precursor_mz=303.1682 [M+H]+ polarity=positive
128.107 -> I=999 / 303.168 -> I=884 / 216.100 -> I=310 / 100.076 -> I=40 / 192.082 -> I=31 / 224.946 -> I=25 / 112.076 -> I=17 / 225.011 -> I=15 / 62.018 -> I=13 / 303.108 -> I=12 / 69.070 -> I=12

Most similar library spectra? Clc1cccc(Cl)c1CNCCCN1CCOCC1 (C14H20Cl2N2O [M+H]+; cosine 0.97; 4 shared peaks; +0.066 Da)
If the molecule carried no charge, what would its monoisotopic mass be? 302.1606
Which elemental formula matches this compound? C15H21F3N2O
Any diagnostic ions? 100.076 = methylene-morpholinium
Which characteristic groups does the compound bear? secondary amine; tertiary amine; benzene ring; morpholine; trifluoromethyl
Structure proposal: FC(F)(F)c1ccccc1CNCCCN1CCOCC1
Instrument: Orbitrap ID-X
Which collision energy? NCE 20%
